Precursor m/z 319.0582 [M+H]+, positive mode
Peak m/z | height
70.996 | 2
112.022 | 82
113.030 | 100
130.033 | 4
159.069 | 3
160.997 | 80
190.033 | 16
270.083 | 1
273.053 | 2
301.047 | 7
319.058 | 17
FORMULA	C15H14N2O2S2
FRAGMENTS	160.997 C5H7NOS2+; 113.030 C5H7NS+; 112.022 C5H6NS+
SMILES	Cc1nc(CS(=O)Cc2cc(-c3ccccc3)no2)cs1
NAME	5-{[(2-methyl-1,3-thiazol-4-yl)methanesulfinyl]methyl}-3-phenyl-1,2-oxazole
INSTRUMENT	Bruker timsTOF Pro 2
COLLISION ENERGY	20 eV
CCS	165.0
